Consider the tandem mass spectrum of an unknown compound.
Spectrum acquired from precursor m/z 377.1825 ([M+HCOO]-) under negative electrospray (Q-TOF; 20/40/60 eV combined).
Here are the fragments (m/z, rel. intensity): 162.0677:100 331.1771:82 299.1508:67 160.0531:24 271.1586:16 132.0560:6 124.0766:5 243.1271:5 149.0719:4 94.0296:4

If [M+HCOO]- is correct, the neutral compound is 377.1825 - 44.9982 = 332.1843 Da.
Formula: C17H24N4O3, -1.6 ppm, RDBE 8 (one of 28 candidates at 10 ppm).
Can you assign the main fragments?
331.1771 C17H23N4O3-, loss of formic acid from the adduct (CH2O2)
299.1508 C16H19N4O2-, loss of C2H6O3
271.1586 C15H19N4O-, loss of C3H6O4
162.0677 C8H8N3O-, loss of C10H17NO4
160.0531 C8H6N3O-, loss of C10H19NO4
132.0560 C7H6N3-, loss of C11H19NO5
124.0766 C7H10NO-, loss of C11H15N3O4
These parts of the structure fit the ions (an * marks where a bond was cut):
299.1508 *c1nc(C)ccc1CNC(=O)NCc1c(CC)noc1CC
162.0677 *NC(=O)NCc1ccc(C)nc1*
160.0531 *NC(=O)NCc1ccc(C)nc1*
124.0766 *c1c(CC)noc1CC
Solution: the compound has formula C17H24N4O3 and SMILES c1(CNC(=O)NCc2c(CC)noc2CC)ccc(C)nc1OC.
